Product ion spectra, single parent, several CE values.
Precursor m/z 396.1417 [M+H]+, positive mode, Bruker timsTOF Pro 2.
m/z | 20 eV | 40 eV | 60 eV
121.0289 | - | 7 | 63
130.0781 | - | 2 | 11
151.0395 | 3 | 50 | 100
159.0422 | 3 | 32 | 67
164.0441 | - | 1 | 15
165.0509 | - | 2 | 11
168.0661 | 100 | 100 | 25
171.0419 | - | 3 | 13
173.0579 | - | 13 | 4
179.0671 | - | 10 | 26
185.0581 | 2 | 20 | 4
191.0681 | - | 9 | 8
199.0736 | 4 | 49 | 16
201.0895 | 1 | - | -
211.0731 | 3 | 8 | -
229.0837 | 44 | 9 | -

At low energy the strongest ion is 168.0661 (C8H10NO3+), but at high energy 151.0395 (C8H7O3+) outgrows it.
fragments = 229.0837 C12H12F3O+, 199.0736 C11H10F3+, 185.0581 C10H8F3+, 179.0671 C11H9F2+, 173.0579 C9H8F3+, 171.0419 C9H6F3+, 168.0661 C8H10NO3+, 165.0509 C10H7F2+
formula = C20H20F3NO4
smiles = O=C(NC1(c2cccc(C(F)(F)F)c2)CCOCC1)c1occ2c1CCOC2
name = N-{4-[3-(trifluoromethyl)phenyl]oxan-4-yl}-4H,6H,7H-furo[3,4-c]pyran-1-carboxamide
